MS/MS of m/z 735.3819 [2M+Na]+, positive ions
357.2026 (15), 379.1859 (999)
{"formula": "C18H24N6O2", "fragments": "379.1859 C18H24N6NaO2+", "instrument": "Bruker timsTOF Pro 2", "collision_energy": "20 eV", "ccs": "266.4"}
